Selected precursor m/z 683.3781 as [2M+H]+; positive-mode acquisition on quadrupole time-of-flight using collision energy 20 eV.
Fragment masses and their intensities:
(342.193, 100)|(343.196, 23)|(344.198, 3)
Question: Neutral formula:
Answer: C18H23N5O2
Question: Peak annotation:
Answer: 342.193 C18H24N5O2+
